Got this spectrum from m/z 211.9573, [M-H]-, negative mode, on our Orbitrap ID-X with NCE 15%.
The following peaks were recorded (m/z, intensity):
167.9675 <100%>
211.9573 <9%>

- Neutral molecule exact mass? 212.9651
- what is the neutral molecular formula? C8H4ClNO2S
- Determine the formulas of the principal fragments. 167.9675 C7H3ClNS-
- Observed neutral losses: CO2 (carbon dioxide) to 167.9675
- In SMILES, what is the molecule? Clc1cnc2scc(C(=O)O)c2c1
